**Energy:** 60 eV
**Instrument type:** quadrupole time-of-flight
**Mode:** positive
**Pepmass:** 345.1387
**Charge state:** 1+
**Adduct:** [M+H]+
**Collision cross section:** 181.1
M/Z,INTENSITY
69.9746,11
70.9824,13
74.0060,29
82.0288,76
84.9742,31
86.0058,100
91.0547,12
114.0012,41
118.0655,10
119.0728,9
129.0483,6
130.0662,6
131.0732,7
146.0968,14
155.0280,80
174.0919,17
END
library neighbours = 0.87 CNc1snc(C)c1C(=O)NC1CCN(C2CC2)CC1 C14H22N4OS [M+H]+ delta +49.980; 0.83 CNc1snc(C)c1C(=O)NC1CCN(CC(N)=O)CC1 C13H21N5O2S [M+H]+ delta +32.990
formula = C17H20N4O2S
fragments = 174.0919 C11H12NO+; 155.0280 C6H7N2OS+; 146.0968 C10H12N+; 131.0732 C9H9N+; 119.0728 C8H9N+; 118.0655 C8H8N+; 91.0547 C7H7+; 82.0288 C4H4NO+
smiles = CNc1snc(C)c1C(=O)NCc1cccc(N2CCCC2=O)c1
